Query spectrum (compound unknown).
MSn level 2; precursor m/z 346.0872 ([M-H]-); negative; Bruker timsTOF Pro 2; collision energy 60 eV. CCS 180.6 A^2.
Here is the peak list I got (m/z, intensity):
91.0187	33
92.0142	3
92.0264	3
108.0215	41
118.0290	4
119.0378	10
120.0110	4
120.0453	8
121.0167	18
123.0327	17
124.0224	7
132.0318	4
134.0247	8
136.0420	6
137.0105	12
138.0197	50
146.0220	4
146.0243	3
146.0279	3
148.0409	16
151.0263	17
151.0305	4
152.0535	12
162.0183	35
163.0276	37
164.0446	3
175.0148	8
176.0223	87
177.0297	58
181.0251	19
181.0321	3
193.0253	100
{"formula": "C16H17N3O4S", "smiles": "O=C(NCCc1nc2c(s1)CCCC2)c1ccc([N+](=O)[O-])c(O)c1"}
